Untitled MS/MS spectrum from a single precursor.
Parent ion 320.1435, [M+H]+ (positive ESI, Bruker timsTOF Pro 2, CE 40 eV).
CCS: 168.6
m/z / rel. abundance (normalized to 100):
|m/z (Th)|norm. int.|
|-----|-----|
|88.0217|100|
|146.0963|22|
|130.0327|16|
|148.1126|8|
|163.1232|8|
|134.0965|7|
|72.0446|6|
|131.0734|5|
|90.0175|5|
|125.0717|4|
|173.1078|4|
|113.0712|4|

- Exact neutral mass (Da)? 319.1354
- State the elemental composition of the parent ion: C16H22N3O2S+
- MS2 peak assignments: 146.0963 C10H12N+, 130.0327 C5H8NOS+, 88.0217 C3H6NS+
- Identify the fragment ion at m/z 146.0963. C10H12N+
- Seeing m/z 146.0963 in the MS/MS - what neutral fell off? C6H10N2O2S
- What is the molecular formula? C16H21N3O2S
- how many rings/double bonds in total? 8
- Structural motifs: amide; aniline nitrogen; thioether; benzene ring
- Proposed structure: CC(=O)N1CSCC1C(=O)N1CCN(C)c2ccccc2C1
- Name: 1-[4-(1-methyl-2,3,4,5-tetrahydro-1H-1,4-benzodiazepine-4-carbonyl)-1,3-thiazolidin-3-yl]ethan-1-one
